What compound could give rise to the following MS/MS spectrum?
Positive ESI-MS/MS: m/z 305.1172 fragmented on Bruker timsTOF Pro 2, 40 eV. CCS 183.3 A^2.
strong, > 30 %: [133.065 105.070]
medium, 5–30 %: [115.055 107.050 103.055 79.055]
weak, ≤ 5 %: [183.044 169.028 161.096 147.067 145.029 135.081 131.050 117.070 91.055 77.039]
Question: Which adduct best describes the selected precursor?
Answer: [M+H]+
Question: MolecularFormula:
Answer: C15H17ClN4O
Question: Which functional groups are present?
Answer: aniline nitrogen; benzene ring; pyrimidine; aryl chloride
Question: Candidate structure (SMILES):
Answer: CCOc1ccc(C2CC2Nc2ncnc(N)c2Cl)cc1
